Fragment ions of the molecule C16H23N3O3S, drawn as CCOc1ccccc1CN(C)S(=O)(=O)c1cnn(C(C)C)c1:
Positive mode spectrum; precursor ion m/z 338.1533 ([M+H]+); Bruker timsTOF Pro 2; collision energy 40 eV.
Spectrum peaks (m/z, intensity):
79.054	5	C6H7+
91.055	100	C7H7+
105.071	6	C8H9+
107.050	19	C7H7O+
107.086	25	C8H11+
115.055	5	C9H7+
117.071	8	C9H9+
135.081	61	C9H11O+
Ion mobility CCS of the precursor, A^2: 174.8
